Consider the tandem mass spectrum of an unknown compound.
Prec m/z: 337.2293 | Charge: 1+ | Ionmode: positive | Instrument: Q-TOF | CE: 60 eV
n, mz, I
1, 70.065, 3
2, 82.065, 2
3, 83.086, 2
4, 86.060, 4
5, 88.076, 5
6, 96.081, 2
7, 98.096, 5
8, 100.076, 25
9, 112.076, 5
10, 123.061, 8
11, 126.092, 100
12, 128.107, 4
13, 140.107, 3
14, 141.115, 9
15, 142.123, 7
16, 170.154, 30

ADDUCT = [M+H]+
FRAGMENTS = 170.154 C10H20NO+, 142.123 C8H16NO+, 141.115 C8H15NO+, 126.092 C7H12NO+, 123.061 C8H8F+, 112.076 C6H10NO+, 100.076 C5H10NO+, 88.076 C4H10NO+
FORMULA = C19H29FN2O2
GROUPS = amide, tertiary amine, benzene ring, morpholine, aryl fluoride
SMILES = CCC(CC)C(C(=O)NCc1ccc(F)c(C)c1)N1CCOCC1
